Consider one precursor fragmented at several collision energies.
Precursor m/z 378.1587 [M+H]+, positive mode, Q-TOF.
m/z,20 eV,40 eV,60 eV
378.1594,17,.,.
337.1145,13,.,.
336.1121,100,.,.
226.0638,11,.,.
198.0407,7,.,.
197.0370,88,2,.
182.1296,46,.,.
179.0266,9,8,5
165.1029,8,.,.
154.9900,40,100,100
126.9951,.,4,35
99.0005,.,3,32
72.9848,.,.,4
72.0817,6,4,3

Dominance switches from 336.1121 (C16H19ClN3O3+) to 154.9900 (C7H4ClO2+) across the collision energy range.
Anyone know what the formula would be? C19H24ClN3O3
Name: 5-chloro-N-[1-(3-cyclopropyl-1,2,4-oxadiazol-5-yl)-2-methylpropyl]-2-(propan-2-yloxy)benzamide
Compound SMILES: CC(C)Oc1ccc(Cl)cc1C(=O)NC(c1nc(C2CC2)no1)C(C)C
